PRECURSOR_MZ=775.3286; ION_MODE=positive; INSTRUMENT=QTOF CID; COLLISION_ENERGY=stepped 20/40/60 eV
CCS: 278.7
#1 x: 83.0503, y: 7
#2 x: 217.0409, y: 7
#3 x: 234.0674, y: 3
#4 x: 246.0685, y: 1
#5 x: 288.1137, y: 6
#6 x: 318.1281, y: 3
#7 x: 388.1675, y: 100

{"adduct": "[2M+H]+", "neutral_mass": "387.1594", "formula": "C20H22FN3O4", "precursor_ion": "C40H45F2N6O8+", "fragments": "234.0674 C11H9FN3O2+, 217.0409 C11H6FN2O2+, 83.0503 C5H7O+", "smiles": "CCC1CN(C(=O)c2ccc(=O)n(-c3ccc(F)cc3)n2)CC2(CCOC2)O1"}
